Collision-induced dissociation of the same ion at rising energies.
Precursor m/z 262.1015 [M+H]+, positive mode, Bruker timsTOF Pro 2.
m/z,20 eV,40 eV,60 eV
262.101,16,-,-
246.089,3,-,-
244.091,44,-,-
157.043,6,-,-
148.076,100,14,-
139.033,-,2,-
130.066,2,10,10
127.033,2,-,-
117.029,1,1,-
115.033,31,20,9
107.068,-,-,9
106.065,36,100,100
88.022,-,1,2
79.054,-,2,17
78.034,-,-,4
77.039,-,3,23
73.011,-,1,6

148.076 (C9H10NO+) is most intense at low collision energy but is overtaken by 106.065 (C7H8N+) at high collision energy.
Question: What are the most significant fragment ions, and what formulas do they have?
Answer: 244.091 C13H14N3S+; 148.076 C9H10NO+; 130.066 C9H8N+; 115.033 C4H7N2S+; 106.065 C7H8N+; 79.054 C6H7+; 77.039 C6H5+
Question: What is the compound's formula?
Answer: C13H15N3OS
Question: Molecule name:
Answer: N-(2-{[(5-methyl-1,3-thiazol-2-yl)amino]methyl}phenyl)acetamide
Question: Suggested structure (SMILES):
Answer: CC(=O)Nc1ccccc1CNc1ncc(C)s1
